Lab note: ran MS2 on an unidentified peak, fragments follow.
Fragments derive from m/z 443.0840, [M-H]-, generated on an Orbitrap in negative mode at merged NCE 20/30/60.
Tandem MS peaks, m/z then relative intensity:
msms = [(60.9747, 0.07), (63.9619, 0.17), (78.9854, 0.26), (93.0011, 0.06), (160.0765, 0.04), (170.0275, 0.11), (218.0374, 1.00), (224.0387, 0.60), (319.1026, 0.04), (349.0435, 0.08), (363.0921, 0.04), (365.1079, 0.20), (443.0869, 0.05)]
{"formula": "C22H21ClN2O4S", "groups": "amide; aniline nitrogen; sulfonamide; benzene ring; aryl chloride", "smiles": "CC(C(=O)Nc1cc(Cl)ccc1Oc1ccccc1)N(c1ccccc1)S(C)(=O)=O"}
